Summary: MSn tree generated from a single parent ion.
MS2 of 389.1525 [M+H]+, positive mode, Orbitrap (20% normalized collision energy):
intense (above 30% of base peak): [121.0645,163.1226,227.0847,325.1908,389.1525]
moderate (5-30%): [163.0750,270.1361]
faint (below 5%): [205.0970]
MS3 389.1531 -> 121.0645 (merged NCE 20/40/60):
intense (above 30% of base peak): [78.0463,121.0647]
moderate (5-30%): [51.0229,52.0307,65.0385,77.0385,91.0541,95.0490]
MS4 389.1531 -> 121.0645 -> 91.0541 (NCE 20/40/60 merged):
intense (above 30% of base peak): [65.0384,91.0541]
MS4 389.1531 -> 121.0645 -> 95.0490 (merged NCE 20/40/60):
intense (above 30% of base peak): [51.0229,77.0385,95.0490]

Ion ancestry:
C20H25N2O4S+ -(C12H16N2O3S)-> C8H9O+ -(CH2O)-> C7H7+
C20H25N2O4S+ -(C12H16N2O3S)-> C8H9O+ -(C2H2)-> C6H7O+
- Elemental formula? C20H24N2O4S
- Canonical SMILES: c1cc(NC(=O)CCc2ccc(OC)cc2)ccc1N1CCCCS1(=O)=O
